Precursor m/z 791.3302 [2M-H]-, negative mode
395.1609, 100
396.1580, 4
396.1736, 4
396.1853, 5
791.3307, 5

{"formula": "C22H24N2O5", "instrument": "Bruker timsTOF Pro 2", "collision_energy": "20 eV", "ccs": "268.6"}
